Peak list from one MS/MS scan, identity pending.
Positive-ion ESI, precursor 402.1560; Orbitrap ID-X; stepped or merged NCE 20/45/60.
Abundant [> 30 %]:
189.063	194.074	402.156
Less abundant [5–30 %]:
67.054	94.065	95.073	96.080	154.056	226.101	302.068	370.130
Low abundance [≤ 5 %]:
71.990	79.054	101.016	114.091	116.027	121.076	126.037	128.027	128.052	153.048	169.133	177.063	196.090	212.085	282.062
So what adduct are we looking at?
[M+H]+
Formula, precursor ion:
C17H23F3N5OS+
Which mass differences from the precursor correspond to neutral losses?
CH4O (methanol) to 370.130
What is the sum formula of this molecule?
C17H22F3N5OS
Hydrogen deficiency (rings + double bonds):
8
Putative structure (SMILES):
COCc1nsc(N2CCC(CN(C)c3cc(C(F)(F)F)ccn3)CC2)n1
